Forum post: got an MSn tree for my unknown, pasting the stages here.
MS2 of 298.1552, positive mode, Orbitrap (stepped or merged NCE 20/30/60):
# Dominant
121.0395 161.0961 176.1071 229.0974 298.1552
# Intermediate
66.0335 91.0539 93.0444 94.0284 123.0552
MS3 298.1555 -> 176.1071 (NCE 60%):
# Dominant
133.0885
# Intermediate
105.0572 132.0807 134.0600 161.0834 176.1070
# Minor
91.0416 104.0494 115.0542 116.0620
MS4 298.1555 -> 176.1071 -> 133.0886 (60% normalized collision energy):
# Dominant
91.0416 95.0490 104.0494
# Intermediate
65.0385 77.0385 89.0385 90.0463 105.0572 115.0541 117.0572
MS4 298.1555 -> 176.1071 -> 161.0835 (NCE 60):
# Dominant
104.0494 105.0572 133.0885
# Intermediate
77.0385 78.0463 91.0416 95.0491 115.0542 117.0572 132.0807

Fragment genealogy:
C17H20N3O2+ -(C6H6N2O)-> C11H14NO+ -(C2H3O)-> C9H11N+
C17H20N3O2+ -(C6H6N2O)-> C11H14NO+ -(CH3)-> C10H11NO+
Adduct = [M+H]+
Formula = C17H19N3O2
Smiles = COc1ccc(C2CCCN2C(=O)c2cncnc2C)cc1
